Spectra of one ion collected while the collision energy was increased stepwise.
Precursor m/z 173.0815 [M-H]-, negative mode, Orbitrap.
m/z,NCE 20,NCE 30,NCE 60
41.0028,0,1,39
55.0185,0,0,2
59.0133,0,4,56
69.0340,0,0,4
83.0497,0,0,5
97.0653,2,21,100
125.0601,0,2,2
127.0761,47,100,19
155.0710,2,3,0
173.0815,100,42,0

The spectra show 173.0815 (C8H13O4-) as the strongest signal at low energy, with 97.0653 (C6H9O-) taking its place at high energy.
Give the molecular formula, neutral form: C8H14O4
Which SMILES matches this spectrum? CC(O)(C(=O)O)C1CCOCC1
What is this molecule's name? 2-hydroxy-2-(oxan-4-yl)propanoic acid
